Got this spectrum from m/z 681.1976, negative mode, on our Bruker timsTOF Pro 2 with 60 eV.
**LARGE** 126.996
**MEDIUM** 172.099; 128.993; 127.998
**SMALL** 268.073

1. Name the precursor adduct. [2M-H]-
2. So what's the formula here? C16H20ClNO5
3. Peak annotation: 268.073 C13H15ClNO3-; 172.099 C8H14NO3-; 126.996 C6H4ClO-
4. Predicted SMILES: O=C(O)CCN(C(=O)COc1ccccc1Cl)C1CCOCC1
